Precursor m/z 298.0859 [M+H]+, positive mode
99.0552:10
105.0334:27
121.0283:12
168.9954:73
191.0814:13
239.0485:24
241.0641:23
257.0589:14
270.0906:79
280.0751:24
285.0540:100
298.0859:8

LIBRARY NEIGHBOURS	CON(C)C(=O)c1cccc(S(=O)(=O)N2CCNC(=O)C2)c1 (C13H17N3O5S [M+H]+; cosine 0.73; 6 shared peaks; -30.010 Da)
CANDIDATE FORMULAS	C12H15N3O4S (+1.0 ppm), C12H13ClFN5O (-2.2 ppm), C15H11F4NO (+3.2 ppm), C7H16ClN7O2S (+3.9 ppm); 22 CHNOPSFCl formulas within 5 ppm
FORMULA	C12H15N3O4S
NEUTRAL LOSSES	CO (carbon monoxide) to 270.0906
DIAGNOSTIC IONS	105.0334 = benzoyl
SMILES	CNC(=O)c1cccc(S(=O)(=O)N2CCNC(=O)C2)c1
INSTRUMENT	Orbitrap ID-X
COLLISION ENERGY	NCE 30%
